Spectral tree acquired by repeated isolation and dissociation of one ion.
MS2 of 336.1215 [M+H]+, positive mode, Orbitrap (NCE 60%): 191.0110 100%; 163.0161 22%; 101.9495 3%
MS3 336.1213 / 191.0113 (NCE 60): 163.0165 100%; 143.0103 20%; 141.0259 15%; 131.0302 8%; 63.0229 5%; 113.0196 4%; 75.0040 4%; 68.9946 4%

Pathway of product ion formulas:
C15H18F4NO3+, minus C7H15NO2 gives C8H3F4O+
1. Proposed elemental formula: C15H17F4NO3
2. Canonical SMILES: COCC1(O)CCN(C(=O)c2cc(C(F)(F)F)ccc2F)CC1
